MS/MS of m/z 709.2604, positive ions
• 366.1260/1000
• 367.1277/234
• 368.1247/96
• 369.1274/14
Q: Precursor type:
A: [2M+Na]+
Q: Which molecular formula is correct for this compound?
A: C18H21N3O2S
Q: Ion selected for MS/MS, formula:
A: C36H42N6NaO4S2+
Q: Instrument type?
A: Bruker timsTOF Pro 2
Q: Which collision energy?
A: 40 eV
Q: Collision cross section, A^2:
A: 258.1
